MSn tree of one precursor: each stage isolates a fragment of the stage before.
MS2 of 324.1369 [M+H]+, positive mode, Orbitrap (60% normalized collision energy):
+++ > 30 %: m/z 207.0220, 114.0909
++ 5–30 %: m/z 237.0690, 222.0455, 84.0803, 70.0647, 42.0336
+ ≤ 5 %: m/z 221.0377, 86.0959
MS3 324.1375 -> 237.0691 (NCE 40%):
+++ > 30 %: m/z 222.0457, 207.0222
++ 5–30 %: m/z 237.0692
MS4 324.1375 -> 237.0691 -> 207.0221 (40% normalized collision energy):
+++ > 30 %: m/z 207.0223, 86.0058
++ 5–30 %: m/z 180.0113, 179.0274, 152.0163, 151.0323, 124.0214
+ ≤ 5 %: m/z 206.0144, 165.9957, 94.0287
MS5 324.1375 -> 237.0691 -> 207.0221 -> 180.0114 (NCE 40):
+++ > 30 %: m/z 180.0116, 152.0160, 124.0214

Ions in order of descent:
C15H22N3O3S+ -(C4H9NO)-> C11H13N2O2S+ -(C2H6)-> C9H7N2O2S+ -(CHN)-> C8H6NO2S+
formula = C15H21N3O3S
smiles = COc1ccc(OC)c2nc(NCCN3CCOCC3)sc12
